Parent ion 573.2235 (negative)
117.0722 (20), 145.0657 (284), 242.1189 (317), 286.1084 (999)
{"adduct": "[2M-H]-", "formula": "C16H17NO4", "smiles": "Cc1c(C(=O)N2CCC(C(=O)O)C2)oc2c(C)cccc12", "instrument": "Bruker timsTOF Pro 2", "collision_energy": "40 eV", "ccs": "274.4"}
